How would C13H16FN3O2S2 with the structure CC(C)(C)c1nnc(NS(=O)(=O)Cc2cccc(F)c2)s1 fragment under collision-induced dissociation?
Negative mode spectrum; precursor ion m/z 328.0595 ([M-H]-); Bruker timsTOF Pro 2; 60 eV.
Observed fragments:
66.0105=0.20 72.9867=0.06 95.0304=0.16 97.9815=0.11 103.9688=1.00 109.0468=0.18 139.0173=0.04 213.0098=0.05 213.0143=0.03
CCS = 172.7
